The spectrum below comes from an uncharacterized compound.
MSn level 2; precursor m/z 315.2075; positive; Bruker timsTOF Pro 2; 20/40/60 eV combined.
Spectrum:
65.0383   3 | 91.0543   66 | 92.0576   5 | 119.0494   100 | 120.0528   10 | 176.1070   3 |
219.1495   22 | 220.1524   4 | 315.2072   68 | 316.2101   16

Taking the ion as [M+H]+, the neutral mass is 315.2075 - 1.0073 = 314.2002 Da.
18 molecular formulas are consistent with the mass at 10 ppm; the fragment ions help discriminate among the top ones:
C19H26N2O2 +2.5 ppm, 85%
C14H27ClN6 +5.3 ppm, 39%
C12H23FN8O +7.4 ppm, 85%
Tied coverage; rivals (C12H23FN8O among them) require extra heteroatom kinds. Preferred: C19H26N2O2, +2.5 ppm, RDBE 8.
Fragment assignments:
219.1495 C13H19N2O+, loss of C6H8O
176.1070 C11H14NO+, loss of C8H13NO
119.0494 C8H7O+, loss of C11H20N2O
91.0543 C7H7+, loss of C12H20N2O2
The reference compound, Cc1cccc(C(=O)N2CCCN(C(=O)CCC3CC3)CC2)c1, has the formula C19H26N2O2.
